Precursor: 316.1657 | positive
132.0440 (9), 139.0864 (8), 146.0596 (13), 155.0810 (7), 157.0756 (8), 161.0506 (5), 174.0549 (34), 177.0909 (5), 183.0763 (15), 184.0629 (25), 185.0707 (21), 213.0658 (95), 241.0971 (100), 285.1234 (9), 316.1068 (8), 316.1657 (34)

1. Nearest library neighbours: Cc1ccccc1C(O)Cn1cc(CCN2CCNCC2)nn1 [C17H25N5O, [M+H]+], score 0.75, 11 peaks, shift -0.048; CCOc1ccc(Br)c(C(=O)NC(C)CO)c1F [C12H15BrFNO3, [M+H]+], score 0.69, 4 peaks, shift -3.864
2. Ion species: [M+H]+
3. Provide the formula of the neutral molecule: C17H21N3O3
4. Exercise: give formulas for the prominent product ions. 285.1234 C16H17N2O3+, 241.0971 C14H13N2O2+, 213.0658 C12H9N2O2+, 185.0707 C11H9N2O+, 184.0629 C11H8N2O+, 157.0756 C10H9N2+, 146.0596 C9H8NO+, 139.0864 C7H11N2O+
5. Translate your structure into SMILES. CCOc1ccc(Nc2ncccc2C(=O)NCC(C)O)cc1
6. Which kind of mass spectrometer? Orbitrap ID-X
7. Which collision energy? stepped or merged NCE 20/30/60
